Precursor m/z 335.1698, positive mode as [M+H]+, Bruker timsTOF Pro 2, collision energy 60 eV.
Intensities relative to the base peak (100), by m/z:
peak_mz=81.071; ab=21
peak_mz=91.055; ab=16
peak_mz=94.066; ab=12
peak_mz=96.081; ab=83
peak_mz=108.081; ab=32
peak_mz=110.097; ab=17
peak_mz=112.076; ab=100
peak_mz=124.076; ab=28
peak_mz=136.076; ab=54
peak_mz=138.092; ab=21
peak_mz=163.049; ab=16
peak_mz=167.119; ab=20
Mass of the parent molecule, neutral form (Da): 334.1617
Which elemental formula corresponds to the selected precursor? C14H22F3N4O2+
Determine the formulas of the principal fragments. 163.049 C6H6F3N2+; 112.076 C6H10NO+; 110.097 C7H12N+; 96.081 C6H10N+; 81.071 C6H9+
What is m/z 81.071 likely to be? C6H9+
The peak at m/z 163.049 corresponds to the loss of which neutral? C8H16N2O2
Q: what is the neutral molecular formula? C14H21F3N4O2
What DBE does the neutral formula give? 5
Functional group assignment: amide; alcohol; tertiary amine; piperidine; imidazole; trifluoromethyl
Give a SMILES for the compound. CNC(=O)CC1(O)CCCN(Cc2nccn2CC(F)(F)F)C1
